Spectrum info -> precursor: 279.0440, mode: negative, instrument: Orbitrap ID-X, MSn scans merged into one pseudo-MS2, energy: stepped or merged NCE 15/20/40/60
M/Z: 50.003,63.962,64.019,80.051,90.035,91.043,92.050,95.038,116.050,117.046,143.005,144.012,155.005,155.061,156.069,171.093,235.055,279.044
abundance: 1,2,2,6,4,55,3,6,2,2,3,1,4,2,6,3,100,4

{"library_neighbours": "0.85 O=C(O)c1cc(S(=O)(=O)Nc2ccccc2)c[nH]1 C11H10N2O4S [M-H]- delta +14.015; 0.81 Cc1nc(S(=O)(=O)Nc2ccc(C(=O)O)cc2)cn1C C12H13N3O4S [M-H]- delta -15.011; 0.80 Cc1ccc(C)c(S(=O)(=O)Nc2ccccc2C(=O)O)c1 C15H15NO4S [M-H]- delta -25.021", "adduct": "[M-H]-", "candidate_formulas": "C15H8F4O (+0.5 ppm), C12H12N2O4S (-1.8 ppm), C11H10FN4O2P (-4.5 ppm); 26 CHNOPSFCl formulas within 5 ppm", "formula": "C12H12N2O4S", "fragments": "235.055 C11H11N2O2S-, 91.043 C6H5N-, 80.051 C5H6N-", "rdbe": "8", "smiles": "Cn1cc(S(=O)(=O)Nc2ccccc2)cc1C(=O)O"}
